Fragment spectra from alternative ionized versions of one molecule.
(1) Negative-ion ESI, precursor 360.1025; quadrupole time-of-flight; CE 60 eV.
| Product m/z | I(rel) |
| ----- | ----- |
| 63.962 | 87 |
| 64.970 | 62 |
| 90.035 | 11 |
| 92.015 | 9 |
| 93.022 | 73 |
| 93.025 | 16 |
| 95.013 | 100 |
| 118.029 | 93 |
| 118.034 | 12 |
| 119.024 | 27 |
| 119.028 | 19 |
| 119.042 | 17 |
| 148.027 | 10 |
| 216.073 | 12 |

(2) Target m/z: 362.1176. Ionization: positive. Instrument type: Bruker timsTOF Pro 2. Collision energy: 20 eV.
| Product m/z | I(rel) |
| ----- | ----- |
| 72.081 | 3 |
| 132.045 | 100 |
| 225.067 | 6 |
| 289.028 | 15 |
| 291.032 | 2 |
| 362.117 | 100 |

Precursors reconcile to 361.1098 from 360.1025 as [M-H]-; 361.1103 from 362.1176 as [M+H]+.
formula: C17H19N3O4S
fragments: from the [M-H]- precursor, 119.042 C4H9NOS-, 118.029 C7H4NO-, 93.022 C5H3NO-, 64.970 HO2S-, 63.962 O2S-
smiles: CCN(CC)S(=O)(=O)c1ccc(=O)n(Cc2nc3ccccc3o2)c1
